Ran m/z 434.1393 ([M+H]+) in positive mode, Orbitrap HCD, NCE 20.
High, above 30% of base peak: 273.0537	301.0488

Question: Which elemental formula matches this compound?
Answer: C23H20ClN5O2
Question: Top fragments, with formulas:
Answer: 301.0488 C14H10ClN4O2+; 273.0537 C13H10ClN4O+
Question: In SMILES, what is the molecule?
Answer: Cc1nn(CC(=O)N2CCCc3ccccc32)c(=O)c2c1cnn2-c1cccc(Cl)c1
